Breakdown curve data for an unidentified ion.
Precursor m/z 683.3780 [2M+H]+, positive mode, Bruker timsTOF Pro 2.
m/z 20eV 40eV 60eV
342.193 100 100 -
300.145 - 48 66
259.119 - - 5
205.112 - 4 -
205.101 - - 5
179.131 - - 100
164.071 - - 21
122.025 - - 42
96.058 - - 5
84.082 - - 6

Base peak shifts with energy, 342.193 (C18H24N5O2+) first, then 179.131 (C9H15N4+) at the top of the ramp.
- Product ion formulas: 342.193 C18H24N5O2+; 300.145 C15H18N5O2+; 179.131 C9H15N4+; 164.071 C9H10NO2+; 122.025 C6H4NO2+
- MolecularFormula: C18H23N5O2
- Give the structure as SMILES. CC(C)Oc1ccc(C(=O)N2CCC(Nc3cccnn3)CC2)cn1
